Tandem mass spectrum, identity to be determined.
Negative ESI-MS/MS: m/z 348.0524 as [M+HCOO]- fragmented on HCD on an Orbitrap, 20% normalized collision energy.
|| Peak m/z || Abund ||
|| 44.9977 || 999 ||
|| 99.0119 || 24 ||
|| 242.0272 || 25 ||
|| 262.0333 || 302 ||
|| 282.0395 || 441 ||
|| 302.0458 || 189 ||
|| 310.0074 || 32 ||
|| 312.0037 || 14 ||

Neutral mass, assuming [M+HCOO]-: 348.0524 - 44.9982 = 303.0542 Da.
formula_candidates=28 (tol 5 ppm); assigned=C13H12F3NO2S; error=+0.4 ppm; rdbe=7
Main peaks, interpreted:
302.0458 C13H11F3NO2S-, loss of formic acid from the adduct (CH2O2)
282.0395 C13H10F2NO2S-, loss of CH3FO2
The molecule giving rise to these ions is O=C(CCC(F)(F)F)NCc1cc(-c2ccco2)cs1 (C13H12F3NO2S).
